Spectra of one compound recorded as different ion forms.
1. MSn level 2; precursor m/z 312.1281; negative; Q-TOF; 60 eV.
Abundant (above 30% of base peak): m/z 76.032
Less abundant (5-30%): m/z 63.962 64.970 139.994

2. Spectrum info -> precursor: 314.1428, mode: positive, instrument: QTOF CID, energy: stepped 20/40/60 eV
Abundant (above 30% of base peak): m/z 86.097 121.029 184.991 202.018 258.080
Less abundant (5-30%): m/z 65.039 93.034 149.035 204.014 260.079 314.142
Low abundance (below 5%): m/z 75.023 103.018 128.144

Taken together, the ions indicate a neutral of 313.1354 from 312.1281 as [M-H]-, 313.1355 from 314.1428 as [M+H]+.
{"formula": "C15H23NO4S", "fragments": "from the [M+H]+ precursor, 258.080 C11H16NO4S+; 202.018 C7H8NO4S+; 184.991 C7H5O4S+; 121.029 C7H5O2+; 86.097 C5H12N+", "smiles": "CC(C)CN(CC(C)C)S(=O)(=O)c1ccc(C(=O)O)cc1"}
